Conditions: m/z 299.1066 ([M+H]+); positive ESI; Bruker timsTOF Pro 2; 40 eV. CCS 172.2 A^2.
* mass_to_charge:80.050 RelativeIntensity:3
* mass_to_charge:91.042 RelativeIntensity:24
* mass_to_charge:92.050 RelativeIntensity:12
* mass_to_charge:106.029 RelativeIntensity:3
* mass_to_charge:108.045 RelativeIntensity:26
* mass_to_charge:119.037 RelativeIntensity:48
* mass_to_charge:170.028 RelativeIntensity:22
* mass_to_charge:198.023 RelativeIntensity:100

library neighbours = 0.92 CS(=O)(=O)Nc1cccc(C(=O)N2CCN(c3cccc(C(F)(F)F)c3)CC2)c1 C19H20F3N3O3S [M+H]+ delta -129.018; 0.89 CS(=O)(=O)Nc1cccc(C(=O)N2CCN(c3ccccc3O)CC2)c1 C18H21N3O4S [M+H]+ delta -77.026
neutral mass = 298.0987
formula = C13H18N2O4S
precursor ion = C13H19N2O4S+
fragments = 198.023 C8H8NO3S+, 170.028 C7H8NO2S+, 119.037 C7H5NO+, 108.045 C6H6NO+, 92.050 C6H6N+, 91.042 C6H5N+
name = 3-methanesulfonamido-N-[(oxolan-2-yl)methyl]benzamide
smiles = CS(=O)(=O)Nc1cccc(C(=O)NCC2CCCO2)c1
